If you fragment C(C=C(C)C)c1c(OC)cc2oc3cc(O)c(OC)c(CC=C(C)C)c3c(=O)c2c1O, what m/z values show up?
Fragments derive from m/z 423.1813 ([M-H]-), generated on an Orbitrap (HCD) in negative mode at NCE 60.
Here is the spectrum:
less abundant (5-30%) | 267.0283	283.0236	297.0752	321.0755	331.0598	333.0754	335.0554	337.0696	349.0699	353.1018	365.1009	375.1221	391.1526	393.1331
abundant (above 30% of base peak) | 295.0234	307.0233
